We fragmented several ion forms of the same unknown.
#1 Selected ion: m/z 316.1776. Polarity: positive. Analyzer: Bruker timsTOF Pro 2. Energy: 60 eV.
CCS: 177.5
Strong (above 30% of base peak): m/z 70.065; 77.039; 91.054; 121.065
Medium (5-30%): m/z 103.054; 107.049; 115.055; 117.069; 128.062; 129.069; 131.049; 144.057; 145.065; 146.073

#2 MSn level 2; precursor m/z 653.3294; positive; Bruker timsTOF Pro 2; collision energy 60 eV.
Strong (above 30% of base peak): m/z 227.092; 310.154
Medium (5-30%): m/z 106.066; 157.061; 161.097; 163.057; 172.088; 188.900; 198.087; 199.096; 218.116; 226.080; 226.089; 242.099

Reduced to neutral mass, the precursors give 315.1703 from 316.1776 as [M+H]+, 315.1701 from 653.3294 as [2M+Na]+.
Formula: C16H21N5O2
Fragments: from the [2M+Na]+ precursor, 161.097 C11H13O+; 106.066 C7H8N+
Smiles: n1nnn(CC(=O)N2CCCC2c2ccc(OC)cc2)c1CC
Name: 2-(5-ethyl-1H-1,2,3,4-tetrazol-1-yl)-1-[2-(4-methoxyphenyl)pyrrolidin-1-yl]ethan-1-one
